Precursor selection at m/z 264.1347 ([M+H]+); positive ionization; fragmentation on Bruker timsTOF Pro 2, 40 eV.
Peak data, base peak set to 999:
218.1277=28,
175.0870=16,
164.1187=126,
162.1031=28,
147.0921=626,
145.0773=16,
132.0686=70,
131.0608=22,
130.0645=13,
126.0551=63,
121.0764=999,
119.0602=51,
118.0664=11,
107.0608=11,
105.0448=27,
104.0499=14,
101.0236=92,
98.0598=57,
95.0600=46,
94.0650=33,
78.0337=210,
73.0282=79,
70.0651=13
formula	C13H17N3O3
smiles	O=C(O)CCC(=O)N1CCN(c2ccccn2)CC1
name	4-oxo-4-[4-(pyridin-2-yl)piperazin-1-yl]butanoic acid
